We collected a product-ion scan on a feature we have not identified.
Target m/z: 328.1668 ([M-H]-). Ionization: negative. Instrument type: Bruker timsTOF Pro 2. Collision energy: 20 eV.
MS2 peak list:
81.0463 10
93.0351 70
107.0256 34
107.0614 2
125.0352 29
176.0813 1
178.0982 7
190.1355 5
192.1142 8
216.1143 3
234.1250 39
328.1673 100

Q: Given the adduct [M-H]-, what is the neutral mass? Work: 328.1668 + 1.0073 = 329.1741 Da.
Mass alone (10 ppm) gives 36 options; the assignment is C18H23N3O3, error +0.4 ppm, RDBE 9.
Main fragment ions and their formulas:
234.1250 C12H16N3O2-, loss of C6H6O
216.1143 C12H14N3O-, loss of C6H8O2
192.1142 C10H14N3O-, loss of C8H8O2
190.1355 C11H16N3-, loss of C7H6O3
178.0982 C9H12N3O-, loss of C9H10O2
107.0256 C5H3N2O-, loss of C13H19NO2
93.0351 C6H5O-, loss of C12H17N3O2
81.0463 C4H5N2-, loss of C14H17NO3
Answer: C18H23N3O3, CC1(C)CN(C(=O)Cc2ccn[nH]2)CC(COc2ccccc2)O1
